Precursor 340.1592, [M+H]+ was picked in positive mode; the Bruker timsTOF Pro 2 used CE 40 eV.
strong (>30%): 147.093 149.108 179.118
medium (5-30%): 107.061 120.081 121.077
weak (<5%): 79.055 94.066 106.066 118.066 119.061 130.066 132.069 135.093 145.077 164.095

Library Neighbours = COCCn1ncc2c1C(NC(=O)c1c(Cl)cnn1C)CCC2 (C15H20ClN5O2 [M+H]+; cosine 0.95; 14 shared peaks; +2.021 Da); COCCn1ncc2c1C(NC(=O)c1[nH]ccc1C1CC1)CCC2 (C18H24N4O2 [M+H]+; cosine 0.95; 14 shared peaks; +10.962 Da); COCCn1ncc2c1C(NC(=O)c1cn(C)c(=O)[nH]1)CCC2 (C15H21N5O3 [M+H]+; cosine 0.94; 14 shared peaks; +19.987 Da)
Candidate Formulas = C16H23FN3O2P (+2.2 ppm), C15H19F2N5O2 (+3.7 ppm), C18H26FNS2 (+8.4 ppm); 39 CHNOPSFCl formulas within 10 ppm
Formula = C15H19F2N5O2
Precursor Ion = C15H20F2N5O2+
Smiles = COCCn1ncc2c1C(NC(=O)c1ccnn1C(F)F)CCC2
